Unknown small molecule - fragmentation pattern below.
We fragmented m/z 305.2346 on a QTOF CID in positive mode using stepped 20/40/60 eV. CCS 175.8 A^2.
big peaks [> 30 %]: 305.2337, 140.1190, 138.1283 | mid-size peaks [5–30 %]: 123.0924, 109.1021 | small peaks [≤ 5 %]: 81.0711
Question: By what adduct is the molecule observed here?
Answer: [M+H]+
Question: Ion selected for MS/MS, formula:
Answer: C17H29N4O+
Question: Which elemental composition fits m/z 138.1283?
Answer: C9H16N+
Question: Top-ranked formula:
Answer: C17H28N4O
Question: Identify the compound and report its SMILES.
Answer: Cc1cc(CCNC(=O)C2NCCC3CCCCC32)nn1C
